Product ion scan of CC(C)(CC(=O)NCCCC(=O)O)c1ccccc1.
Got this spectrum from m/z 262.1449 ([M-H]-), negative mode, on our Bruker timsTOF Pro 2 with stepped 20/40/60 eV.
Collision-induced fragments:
102.056:89% 159.082:7% 176.109:11% 218.155:16% 244.135:8% 262.145:100%
CCS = 165.7
